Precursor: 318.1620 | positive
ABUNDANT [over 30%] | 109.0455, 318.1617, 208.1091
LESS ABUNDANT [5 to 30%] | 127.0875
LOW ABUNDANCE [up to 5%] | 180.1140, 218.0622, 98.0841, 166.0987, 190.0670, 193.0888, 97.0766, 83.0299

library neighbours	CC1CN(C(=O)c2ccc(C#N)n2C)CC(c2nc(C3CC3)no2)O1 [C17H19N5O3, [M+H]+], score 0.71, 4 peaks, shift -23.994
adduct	[M+H]+
formula	C17H20FN3O2
smiles	Cc1cc(C(=O)N2CCN(Cc3ccc(F)cc3)CC2C)no1
instrument	Bruker timsTOF Pro 2
collision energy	20 eV
ccs	178.2
